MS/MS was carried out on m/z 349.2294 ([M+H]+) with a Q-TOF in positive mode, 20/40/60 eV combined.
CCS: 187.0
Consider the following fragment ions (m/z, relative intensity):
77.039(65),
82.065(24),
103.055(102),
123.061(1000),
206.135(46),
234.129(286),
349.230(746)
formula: C20H29FN2O2
groups: amide, tertiary amine, benzene ring, piperidine, morpholine, aryl fluoride
smiles: Cc1ccc(F)cc1CN1CCC(C(=O)N2CC(C)OC(C)C2)CC1
